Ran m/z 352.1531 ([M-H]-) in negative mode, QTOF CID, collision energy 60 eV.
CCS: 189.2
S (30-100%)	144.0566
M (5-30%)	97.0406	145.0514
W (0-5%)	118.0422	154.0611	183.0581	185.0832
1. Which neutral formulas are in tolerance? C17H19N7O2 (+1.0 ppm), C9H20F5N7O2 (+1.5 ppm), C16H32ClNOS2 (-2.9 ppm), C18H28NO2PS (+7.2 ppm); 52 CHNOPSFCl formulas within 10 ppm
2. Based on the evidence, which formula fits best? C17H19N7O2
3. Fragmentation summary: 145.0514 C7H5N4-; 144.0566 C8H6N3-; 97.0406 C4H5N2O-
4. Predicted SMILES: Cn1c(N2CCC(Nc3ccc4nccnc4n3)C2)cc(=O)n(C)c1=O
